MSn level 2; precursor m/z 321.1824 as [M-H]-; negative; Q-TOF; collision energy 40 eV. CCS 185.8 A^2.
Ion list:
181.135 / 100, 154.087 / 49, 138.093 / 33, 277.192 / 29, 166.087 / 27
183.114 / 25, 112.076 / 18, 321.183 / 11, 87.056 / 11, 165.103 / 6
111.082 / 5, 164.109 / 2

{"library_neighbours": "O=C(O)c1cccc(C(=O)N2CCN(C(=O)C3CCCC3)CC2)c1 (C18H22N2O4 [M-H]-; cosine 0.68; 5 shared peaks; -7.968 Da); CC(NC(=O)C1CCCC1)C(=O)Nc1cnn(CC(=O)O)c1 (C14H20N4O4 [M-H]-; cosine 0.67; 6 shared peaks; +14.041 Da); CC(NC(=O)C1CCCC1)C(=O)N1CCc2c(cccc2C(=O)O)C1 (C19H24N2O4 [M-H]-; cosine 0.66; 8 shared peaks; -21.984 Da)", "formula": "C17H26N2O4", "fragments": "277.192 C16H25N2O2-, 183.114 C9H15N2O2-, 181.135 C10H17N2O-, 166.087 C9H12NO2-, 154.087 C8H12NO2-, 138.093 C8H12NO-, 112.076 C6H10NO-, 87.056 C3H7N2O-", "neutral_losses": "CO2 (carbon dioxide) to 277.192", "groups": "carboxylic acid, amide, piperidine", "smiles": "CC(NC(=O)C1CCCC1)C(=O)N1CCC2(CC1)CC2C(=O)O"}
